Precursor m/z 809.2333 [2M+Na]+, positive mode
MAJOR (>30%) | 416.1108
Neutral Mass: 393.1212
Formula: C22H19NO6
Fragments: 416.1108 C22H19NNaO6+
Rdbe: 14
Instrument: Bruker timsTOF Pro 2
Collision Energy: 20 eV
Ccs: 282.3
